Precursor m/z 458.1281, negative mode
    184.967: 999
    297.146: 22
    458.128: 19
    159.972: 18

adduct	[M-H]-
candidate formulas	C13H27Cl2F4N7S (-1.8 ppm), C14H25ClF2N7O4P (-1.8 ppm), C21H23Cl2N7O (+2.8 ppm), C13H24Cl2F5N7O (+3.1 ppm), C14H25N3O14 (+3.8 ppm); 135 CHNOPSFCl formulas within 5 ppm
formula	C21H23Cl2N7O
class	Organoheterocyclic compounds > Diazinanes > Piperazines
smiles	Clc1cc(Cl)cc(Nc2nc(=O)cc(-c3cnc(N4CCN(CC)CC4)nc3C)[nH]2)c1
instrument	Orbitrap ID-X
collision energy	45% (normalized)
